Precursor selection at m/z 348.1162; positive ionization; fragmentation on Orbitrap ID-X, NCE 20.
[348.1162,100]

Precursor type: [M+H]+. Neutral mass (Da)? 347.1092. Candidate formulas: C10H21ClF2N5O2P (-0.1 ppm), C20H17N3OS (-0.9 ppm), C8H17F3N7O3P (+1.9 ppm), C14H19ClF5NO (+4.0 ppm); 40 CHNOPSFCl formulas within 5 ppm. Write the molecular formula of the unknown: C20H17N3OS. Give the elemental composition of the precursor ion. C20H18N3OS+.
